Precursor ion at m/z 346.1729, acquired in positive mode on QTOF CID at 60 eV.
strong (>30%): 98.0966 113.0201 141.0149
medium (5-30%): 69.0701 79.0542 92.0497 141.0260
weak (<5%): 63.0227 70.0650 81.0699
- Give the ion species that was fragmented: [M+H]+
- Molecular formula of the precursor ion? C19H22F2N3O+
- What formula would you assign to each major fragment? 141.0149 C7H3F2O+; 113.0201 C6H3F2+; 98.0966 C6H12N+; 92.0497 C6H6N+; 69.0701 C5H9+
- Best-fit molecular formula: C19H21F2N3O
- double_bond_equivalents: 10
- What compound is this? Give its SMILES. O=C(c1ccc(F)c(F)c1)N(Cc1ccccn1)C1CCCNCC1
